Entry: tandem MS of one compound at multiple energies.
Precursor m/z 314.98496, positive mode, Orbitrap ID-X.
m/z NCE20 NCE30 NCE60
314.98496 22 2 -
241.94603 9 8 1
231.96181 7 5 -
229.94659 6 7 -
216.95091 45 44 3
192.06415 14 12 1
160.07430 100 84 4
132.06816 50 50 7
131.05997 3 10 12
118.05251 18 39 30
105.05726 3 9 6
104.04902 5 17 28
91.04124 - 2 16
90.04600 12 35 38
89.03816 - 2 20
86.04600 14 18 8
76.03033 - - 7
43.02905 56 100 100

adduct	[M+H]+
fragments	104.04902 C7H6N+, 89.03816 C7H5+, 86.04600 CH4N5+
formula	C8H7IN6
smiles	Nc1nnnn1N=Cc1cccc(I)c1
name	N-(5-amino-1H-tetraazol-1-yl)-N-(3-iodobenzylidene)amine
